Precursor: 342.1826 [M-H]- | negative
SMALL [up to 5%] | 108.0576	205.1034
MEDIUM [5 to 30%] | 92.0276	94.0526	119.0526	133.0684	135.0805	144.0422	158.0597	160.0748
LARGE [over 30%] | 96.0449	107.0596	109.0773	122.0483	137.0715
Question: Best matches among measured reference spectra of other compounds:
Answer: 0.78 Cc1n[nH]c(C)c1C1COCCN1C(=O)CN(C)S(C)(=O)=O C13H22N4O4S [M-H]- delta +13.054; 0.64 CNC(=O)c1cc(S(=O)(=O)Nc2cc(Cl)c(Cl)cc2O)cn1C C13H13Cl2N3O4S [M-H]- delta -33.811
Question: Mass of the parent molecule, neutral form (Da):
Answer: 343.1896
Question: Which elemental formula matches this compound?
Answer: C19H25N3O3
Question: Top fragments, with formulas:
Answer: 137.0715 C7H9N2O-, 109.0773 C6H9N2-, 96.0449 C5H6NO-
Question: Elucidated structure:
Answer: Cc1n[nH]c(C)c1C1COCCN1C(=O)c1ccc(C(C)C)cc1O
Question: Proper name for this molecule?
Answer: 2-[3-(3,5-dimethyl-1H-pyrazol-4-yl)morpholine-4-carbonyl]-5-(propan-2-yl)phenol
Question: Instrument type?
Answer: Bruker timsTOF Pro 2
Question: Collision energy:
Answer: 60 eV
Question: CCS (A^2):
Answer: 190.5
